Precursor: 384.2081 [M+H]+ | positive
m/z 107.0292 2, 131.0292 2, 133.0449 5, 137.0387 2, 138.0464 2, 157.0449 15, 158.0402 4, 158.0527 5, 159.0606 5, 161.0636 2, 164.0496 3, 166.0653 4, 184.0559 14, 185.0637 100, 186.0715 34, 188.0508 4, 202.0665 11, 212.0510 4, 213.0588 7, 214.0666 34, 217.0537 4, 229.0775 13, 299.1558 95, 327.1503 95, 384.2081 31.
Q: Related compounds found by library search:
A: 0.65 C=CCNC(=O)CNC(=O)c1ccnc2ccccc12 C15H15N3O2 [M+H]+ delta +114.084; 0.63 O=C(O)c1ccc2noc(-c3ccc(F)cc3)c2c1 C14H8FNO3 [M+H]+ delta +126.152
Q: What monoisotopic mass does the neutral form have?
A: 383.2009
Q: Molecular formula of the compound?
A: C22H26FN3O2
Q: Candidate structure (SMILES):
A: Cc1c(F)cc(C(=O)NC2CC2)cc1-c1ccc(C(=O)NCC(C)(C)C)cn1
Q: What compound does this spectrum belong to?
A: Losmapimod
Q: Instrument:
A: Orbitrap ID-X, MSn scans merged into one pseudo-MS2
Q: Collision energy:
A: stepped or merged NCE 20/40/45/60
